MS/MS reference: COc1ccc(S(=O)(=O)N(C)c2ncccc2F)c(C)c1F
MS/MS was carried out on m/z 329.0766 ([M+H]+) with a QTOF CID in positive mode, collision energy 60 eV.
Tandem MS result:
- S [> 30 %]: 96.0252	96.0374 [C6H5F+]	97.0328	98.0407	109.0456	125.0520
- M [5–30 %]: 70.0218	76.0189	77.0391 [C6H5+]	78.0343 [C5H4N+]	83.0296	91.0549	105.0341	124.0325	139.0558 [C8H8FO+]	155.0509
Collision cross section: 165.6
